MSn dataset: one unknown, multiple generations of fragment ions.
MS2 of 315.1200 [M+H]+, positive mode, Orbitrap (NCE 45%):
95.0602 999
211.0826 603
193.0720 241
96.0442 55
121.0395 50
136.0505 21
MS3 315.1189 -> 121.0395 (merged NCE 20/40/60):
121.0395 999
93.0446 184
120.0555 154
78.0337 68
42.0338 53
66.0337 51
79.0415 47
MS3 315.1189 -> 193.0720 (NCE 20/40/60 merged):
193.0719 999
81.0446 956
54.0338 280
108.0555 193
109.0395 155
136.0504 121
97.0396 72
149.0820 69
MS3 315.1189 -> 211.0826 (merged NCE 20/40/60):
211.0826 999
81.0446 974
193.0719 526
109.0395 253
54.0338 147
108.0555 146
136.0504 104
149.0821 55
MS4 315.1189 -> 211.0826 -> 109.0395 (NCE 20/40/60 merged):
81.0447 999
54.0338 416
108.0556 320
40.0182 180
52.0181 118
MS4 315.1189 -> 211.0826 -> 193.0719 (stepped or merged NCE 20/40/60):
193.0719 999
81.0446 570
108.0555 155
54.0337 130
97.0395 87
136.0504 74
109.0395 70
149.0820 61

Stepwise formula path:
C14H15N6O3+ -(C8H10N4O2)-> C6H5N2O+
C14H15N6O3+ -(C6H6N2O)-> C8H9N4O2+
FORMULA	C14H14N6O3
SMILES	Cn1c(=O)c2c(ncn2CC(=O)Nc2ccncc2)n(C)c1=O
NAME	2-(1,3-dimethyl-2,6-dioxo-1,2,3,6-tetrahydro-7H-purin-7-yl)-N-(4-pyridinyl)acetamide
